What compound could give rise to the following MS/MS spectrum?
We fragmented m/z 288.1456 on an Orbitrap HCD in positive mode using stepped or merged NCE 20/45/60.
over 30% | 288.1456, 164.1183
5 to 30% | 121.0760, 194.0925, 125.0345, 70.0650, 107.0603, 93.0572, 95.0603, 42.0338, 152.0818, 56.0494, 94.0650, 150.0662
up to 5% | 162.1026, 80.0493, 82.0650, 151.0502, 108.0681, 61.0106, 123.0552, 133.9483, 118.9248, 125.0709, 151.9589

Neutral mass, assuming [M+H]+: 288.1456 - 1.0073 = 287.1383 Da.
Entry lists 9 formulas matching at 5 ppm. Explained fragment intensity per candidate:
C14H17N5O2 +0.3 ppm, 95%
C9H18ClN9 +3.3 ppm, 72%
C11H18FN5O3 -3.6 ppm, 95%
Tie-break: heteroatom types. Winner C14H17N5O2 (+0.3 ppm, RDBE 9); runner-up C11H18FN5O3 needs more element kinds.
How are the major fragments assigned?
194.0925 C9H12N3O2+, loss of C5H6N2
164.1183 C9H14N3+, loss of C5H4N2O2
125.0345 C5H5N2O2+, loss of C9H13N3
121.0760 C7H9N2+, loss of C7H9N3O2
107.0603 C6H7N2+, loss of C8H11N3O2
95.0603 C5H7N2+, loss of C9H11N3O2
70.0650 C4H8N+, loss of C10H10N4O2
Fragment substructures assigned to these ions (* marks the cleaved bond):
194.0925 *CCN(CC*)C(=O)c1c[nH]c(=O)n1C
164.1183 *N1CCN(c2ccncc2)CC1
125.0345 *C(=O)c1c[nH]c(=O)n1C
95.0603 *N(*)c1ccncc1
Pretty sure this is Cn1c(C(=O)N2CCN(c3ccncc3)CC2)c[nH]c1=O - formula checks out as C14H17N5O2.
